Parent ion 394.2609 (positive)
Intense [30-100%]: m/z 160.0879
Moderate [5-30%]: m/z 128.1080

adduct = [M+H]+
candidate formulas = C23H31N5O (+1.9 ppm), C15H35N7O3S (+3.6 ppm), C20H37F2NO2S (+5.9 ppm); 25 CHNOPSFCl formulas within 10 ppm
formula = C23H31N5O
fragments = 160.0879 C9H10N3+, 128.1080 C7H14NO+
smiles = Cc1nn(C)c2ncc(CN(Cc3ccccc3)C(C)CN3CCOCC3)cc12
name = benzyl({1,3-dimethyl-1H-pyrazolo[3,4-b]pyridin-5-yl}methyl)[1-(morpholin-4-yl)propan-2-yl]amine
instrument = Bruker timsTOF Pro 2
collision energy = 40 eV
ccs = 192.9
